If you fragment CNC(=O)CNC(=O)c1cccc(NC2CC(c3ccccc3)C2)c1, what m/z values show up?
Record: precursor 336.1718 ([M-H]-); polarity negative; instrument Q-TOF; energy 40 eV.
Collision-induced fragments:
> 30 %: [113.0350 [C4H5N2O2-]	232.1086 [C12H14N3O2-]	175.0884 [C10H11N2O-]	113.0387 [C9H5-]	157.0755 [C10H9N2-]	118.0650 [C8H8N-]]
5–30 %: [155.0622 [C10H7N2-]	158.0463 [C9H6N2O-]	129.0453 [C8H5N2-]	141.0455 [C9H5N2-]	130.0671 [C9H8N-]]
≤ 5 %: [102.0363 [C7H4N-]]
